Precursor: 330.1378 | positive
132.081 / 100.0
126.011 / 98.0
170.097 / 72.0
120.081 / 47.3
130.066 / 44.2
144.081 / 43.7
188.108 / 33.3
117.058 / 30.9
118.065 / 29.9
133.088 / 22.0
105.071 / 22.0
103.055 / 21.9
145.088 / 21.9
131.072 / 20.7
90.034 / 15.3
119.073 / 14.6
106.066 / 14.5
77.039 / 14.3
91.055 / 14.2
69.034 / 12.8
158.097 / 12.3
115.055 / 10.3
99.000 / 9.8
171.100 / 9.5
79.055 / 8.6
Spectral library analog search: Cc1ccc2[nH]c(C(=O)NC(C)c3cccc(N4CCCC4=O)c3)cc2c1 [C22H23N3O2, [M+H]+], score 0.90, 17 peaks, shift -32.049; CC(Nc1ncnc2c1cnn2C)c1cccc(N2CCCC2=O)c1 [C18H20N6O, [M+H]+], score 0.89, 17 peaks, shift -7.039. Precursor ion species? [M+H]+. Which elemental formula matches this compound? C18H20ClN3O. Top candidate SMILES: CC(NCc1ccc(Cl)cn1)c1cccc(N2CCCC2=O)c1. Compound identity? 1-[3-(1-{[(5-chloropyridin-2-yl)methyl]amino}ethyl)phenyl]pyrrolidin-2-one. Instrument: Bruker timsTOF Pro 2. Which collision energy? 60 eV. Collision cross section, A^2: 175.2.
